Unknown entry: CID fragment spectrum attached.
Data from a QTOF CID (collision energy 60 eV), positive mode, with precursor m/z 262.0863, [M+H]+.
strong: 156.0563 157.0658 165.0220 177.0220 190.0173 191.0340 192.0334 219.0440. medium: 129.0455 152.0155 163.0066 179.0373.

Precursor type [M+H]+; M(neutral) = 262.0863 - 1.0073 = 261.0790 Da.
Accurate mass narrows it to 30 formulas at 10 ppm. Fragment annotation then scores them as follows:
C7H9F2N7O2 +1.7 ppm, 69%
C9H15N3O4S +2.7 ppm, 73%
C12H12ClN5 +3.4 ppm, 83%
C10H8FN7O +6.1 ppm, 74%
C10H16FN3S2 +7.9 ppm, 64%
Second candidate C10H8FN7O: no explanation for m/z 163.0066. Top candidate C12H12ClN5: C8H4ClN2+.
Formula C12H12ClN5 matches the most product ion signal (+3.4 ppm, 9 rings plus double bonds).
Observed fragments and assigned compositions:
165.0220 C8H6ClN2+, loss of C4H7N3
163.0066 C8H4ClN2+, loss of C4H9N3
152.0155 C7H5ClN2+, loss of C5H8N3
129.0455 C8H5N2+, loss of C4H8ClN3
Substructures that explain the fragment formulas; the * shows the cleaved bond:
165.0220 *c1nc2cccc(Cl)c2n1C
163.0066 *c1nc2cccc(Cl)c2n1C
152.0155 *c1nc2cccc(Cl)c2n1*
129.0455 *c1cccc2nc(*)n(C)c12
Thus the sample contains 4-(7-chloro-1-methyl-1H-1,3-benzodiazol-2-yl)-1-methyl-1H-pyrazol-5-amine (C12H12ClN5), drawn as Cn1ncc(-c2nc3cccc(Cl)c3n2C)c1N.
